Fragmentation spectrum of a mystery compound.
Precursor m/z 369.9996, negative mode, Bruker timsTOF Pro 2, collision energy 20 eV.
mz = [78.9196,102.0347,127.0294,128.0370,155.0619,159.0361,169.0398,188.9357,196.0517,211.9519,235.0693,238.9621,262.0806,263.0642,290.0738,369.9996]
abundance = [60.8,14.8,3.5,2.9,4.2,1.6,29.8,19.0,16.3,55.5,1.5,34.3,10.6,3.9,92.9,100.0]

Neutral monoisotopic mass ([M-H]-): 369.9996 + 1.0073 = 371.0069 Da
The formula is C17H11BrFN3O (-0.2 ppm, RDBE 13).
The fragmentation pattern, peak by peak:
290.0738 C17H9FN3O-, loss of hydrogen bromide (BrH)
238.9621 C9H5BrFN2-, loss of C8H5NO
196.0517 C11H6N3O-, loss of C6H4BrF
169.0398 C10H5N2O-, loss of C7H5BrFN
78.9196 Br-, loss of C17H10FN3O; bromide
Fragmentation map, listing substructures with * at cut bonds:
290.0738 *c1cc(NCc2ncc(-c3ccc(C#N)cc3)o2)ccc1F
196.0517 *NCc1ncc(-c2ccc(C#N)cc2)o1
169.0398 *c1ncc(-c2ccc(C#N)cc2)o1
Output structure N#Cc1ccc(-c2cnc(CNc3ccc(F)c(Br)c3)o2)cc1, formula C17H11BrFN3O.
